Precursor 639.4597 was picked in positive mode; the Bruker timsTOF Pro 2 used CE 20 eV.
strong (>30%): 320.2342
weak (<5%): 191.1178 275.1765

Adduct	[2M+H]+
Formula	C18H29N3O2
Smiles	c1cc(CN(C)C)ccc1CNC(=O)NC1CCCCC1OC
